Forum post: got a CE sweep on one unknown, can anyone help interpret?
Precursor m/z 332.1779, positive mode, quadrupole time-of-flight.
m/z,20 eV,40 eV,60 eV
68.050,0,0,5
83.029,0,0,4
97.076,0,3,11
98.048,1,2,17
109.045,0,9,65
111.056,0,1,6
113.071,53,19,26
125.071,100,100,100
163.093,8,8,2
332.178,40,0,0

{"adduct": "[M+H]+", "fragments": "125.071 C6H9N2O+; 113.071 C5H9N2O+; 109.045 C7H6F+; 98.048 C4H6N2O+; 97.076 C5H9N2+", "formula": "C18H22FN3O2", "smiles": "COc1nn(C)cc1CNC(=O)C1(c2cccc(F)c2)CCCC1"}
